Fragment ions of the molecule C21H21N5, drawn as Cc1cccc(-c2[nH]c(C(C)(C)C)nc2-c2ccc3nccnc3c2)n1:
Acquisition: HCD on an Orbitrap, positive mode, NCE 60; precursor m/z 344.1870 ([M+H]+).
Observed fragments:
major (30-100%)	234.1031 [C15H12N3+],261.1139,288.1253 [C17H14N5+],328.1564 [C20H18N5+]
moderate (5-30%)	124.0756,133.0759,314.1409 [C19H16N5+],344.1877 [C21H22N5+]
